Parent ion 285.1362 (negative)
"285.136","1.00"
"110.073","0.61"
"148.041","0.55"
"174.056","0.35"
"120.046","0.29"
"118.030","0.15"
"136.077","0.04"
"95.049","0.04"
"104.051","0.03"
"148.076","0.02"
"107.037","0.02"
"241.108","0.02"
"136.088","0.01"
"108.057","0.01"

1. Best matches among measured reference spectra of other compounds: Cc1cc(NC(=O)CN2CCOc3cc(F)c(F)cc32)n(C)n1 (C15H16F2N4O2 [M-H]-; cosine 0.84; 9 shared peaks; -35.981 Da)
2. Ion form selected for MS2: [M-H]-
3. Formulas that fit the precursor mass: C15H18N4O2 (+1.7 ppm), C15H26OS2 (+3.4 ppm), C12H22ClF3N2 (+3.9 ppm), C12H24F2O3S (+7.2 ppm), C8H23FN6S2 (+8.8 ppm); 22 CHNOPSFCl formulas within 10 ppm
4. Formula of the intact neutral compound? C15H18N4O2
5. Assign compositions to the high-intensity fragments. 174.056 C10H8NO2-, 148.041 C8H6NO2-, 136.077 C8H10NO-, 120.046 C7H6NO-, 118.030 C7H4NO-, 110.073 C5H8N3-, 95.049 C6H7O-
6. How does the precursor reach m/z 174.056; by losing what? C5H9N3
7. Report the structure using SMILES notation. c1c(C)nn(C)c1NC(=O)CN1CCOc2ccccc21
8. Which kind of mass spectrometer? Bruker timsTOF Pro 2
9. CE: 20 eV
10. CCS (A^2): 172.2
